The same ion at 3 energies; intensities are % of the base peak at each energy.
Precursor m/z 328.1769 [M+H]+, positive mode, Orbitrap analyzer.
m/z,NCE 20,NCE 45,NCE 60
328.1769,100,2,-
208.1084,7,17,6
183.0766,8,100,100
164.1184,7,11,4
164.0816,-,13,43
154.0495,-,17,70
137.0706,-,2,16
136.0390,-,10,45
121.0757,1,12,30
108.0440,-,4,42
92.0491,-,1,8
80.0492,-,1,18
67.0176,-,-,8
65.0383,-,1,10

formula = C17H21N5O2
smiles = c1(C)c(C)nn(C)c(=O)c1C(=O)N1CCN(c2ccccn2)CC1
